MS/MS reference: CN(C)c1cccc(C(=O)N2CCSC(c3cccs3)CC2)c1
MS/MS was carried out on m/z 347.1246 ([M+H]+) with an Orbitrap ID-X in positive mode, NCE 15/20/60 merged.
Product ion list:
(148.076) 100 "C9H10NO+"
(123.026) 71 "C7H7S+"
(120.080) 69 "C8H10N+"
(237.106) 68 "C12H17N2OS+"
(347.125) 38 "C18H23N2OS2+"
(79.054) 13 "C6H7+"
(138.091) 13
(42.034) 7 "C2H4N+"
(44.979) 5 "CHS+"
(134.096) 4 "C9H12N+"
(105.057) 4 "C7H7N+"
(134.060) 4 "C8H8NO+"
(177.102) 4 "C10H13N2O+"
(93.069) 2
(91.054) 2 "C7H7+"
